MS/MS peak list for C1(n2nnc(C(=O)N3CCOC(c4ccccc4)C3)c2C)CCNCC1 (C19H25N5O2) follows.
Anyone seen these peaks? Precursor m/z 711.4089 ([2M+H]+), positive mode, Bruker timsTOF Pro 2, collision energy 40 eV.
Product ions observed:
peakList <- data.frame(mzs = c(356.209, 273.136, 328.202, 236.152, 165.103, 245.130, 84.081, 167.118, 136.076, 158.097),
  intensities = c(100, 11, 11, 8, 8, 7, 6, 4, 3, 3))
CCS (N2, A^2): 278.0
